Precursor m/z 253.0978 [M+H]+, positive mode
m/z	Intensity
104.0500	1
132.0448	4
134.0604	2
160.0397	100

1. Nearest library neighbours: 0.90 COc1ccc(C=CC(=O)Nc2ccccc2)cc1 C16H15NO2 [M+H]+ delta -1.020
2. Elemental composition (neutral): C15H12N2O2
3. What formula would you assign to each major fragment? 160.0397 C9H6NO2+; 132.0448 C8H6NO+
4. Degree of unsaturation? 11
5. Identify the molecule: 3-amino-N-phenyl-1-benzofuran-2-carboxamide
6. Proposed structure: c1cccc2c(N)c(C(=O)Nc3ccccc3)oc12
7. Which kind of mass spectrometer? Bruker timsTOF Pro 2
8. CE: 20 eV
9. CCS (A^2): 155.6
